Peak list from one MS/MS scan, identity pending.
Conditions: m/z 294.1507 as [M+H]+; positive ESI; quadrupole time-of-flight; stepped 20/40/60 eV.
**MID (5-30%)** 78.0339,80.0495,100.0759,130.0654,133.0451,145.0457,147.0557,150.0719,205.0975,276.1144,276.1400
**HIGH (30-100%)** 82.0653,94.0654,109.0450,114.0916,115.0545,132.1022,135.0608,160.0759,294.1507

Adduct [M+H]+ -> M = 294.1507 - 1.0073 = 293.1434 Da
19 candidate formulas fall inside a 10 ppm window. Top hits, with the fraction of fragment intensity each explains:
C16H20FNO3 +2.4 ppm, 95%
C16H23NO2S -5.2 ppm, 65%
C10H21FN5O2P +5.9 ppm, 57%
C19H19NO2 +6.3 ppm, 70%
C9H17F2N7O2 +7.7 ppm, 65%
Peak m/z 135.0608 is consistent with C9H8F+, a subformula of C16H20FNO3 but not of C19H19NO2.
The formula C16H20FNO3 best accounts for the observed fragments, at +2.4 ppm and RDBE 7.
Top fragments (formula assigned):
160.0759 C10H10NO+, loss of C6H11FO2
135.0608 C9H8F+, loss of C7H13NO3
132.1022 C6H14NO2+, loss of C10H7FO
115.0545 C9H7+, loss of C7H14FNO3
114.0916 C6H12NO+, loss of C10H9FO2
94.0654 C6H8N+, loss of C10H13FO3
82.0653 C5H8N+, loss of C11H13FO3
Identified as COC1CC(CO)N(C(=O)CC=Cc2ccccc2F)C1 (molecular formula C16H20FNO3).
